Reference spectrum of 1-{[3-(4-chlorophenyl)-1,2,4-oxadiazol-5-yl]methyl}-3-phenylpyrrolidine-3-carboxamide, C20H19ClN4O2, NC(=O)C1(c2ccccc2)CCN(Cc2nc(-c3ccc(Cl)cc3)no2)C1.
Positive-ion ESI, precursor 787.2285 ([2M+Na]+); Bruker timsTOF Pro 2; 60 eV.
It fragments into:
tall: [203.118]
medium: [225.102 226.101]
short: [146.097 225.091]
CCS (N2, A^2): 271.6
